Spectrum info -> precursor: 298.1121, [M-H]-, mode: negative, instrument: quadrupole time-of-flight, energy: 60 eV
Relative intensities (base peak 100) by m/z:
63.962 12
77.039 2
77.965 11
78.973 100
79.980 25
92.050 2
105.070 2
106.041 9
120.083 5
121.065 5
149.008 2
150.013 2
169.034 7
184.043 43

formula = C14H21NO4S
smiles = CCc1ccccc1S(=O)(=O)NC(CC(C)C)C(=O)O
